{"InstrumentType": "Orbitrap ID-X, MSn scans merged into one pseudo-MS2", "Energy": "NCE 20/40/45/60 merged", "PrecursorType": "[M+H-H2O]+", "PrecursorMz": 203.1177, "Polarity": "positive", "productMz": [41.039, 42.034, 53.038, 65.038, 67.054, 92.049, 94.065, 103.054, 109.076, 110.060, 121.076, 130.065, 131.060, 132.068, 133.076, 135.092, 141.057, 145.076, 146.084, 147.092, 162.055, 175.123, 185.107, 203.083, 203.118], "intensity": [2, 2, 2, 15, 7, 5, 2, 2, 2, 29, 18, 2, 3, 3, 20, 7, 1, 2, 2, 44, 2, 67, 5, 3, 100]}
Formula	C12H16N2O2
Precursor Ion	C12H15N2O+
Fragments	175.123 C11H15N2+; 147.092 C9H11N2+; 133.076 C8H9N2+; 121.076 C7H9N2+; 110.060 C6H8NO+
Smiles	Cc1ccc(N2CCCC(C(=O)O)C2)nc1
Name	1-(5-METHYLPYRIDIN-2-YL)PIPERIDINE-3-CARBOXYLIC ACID
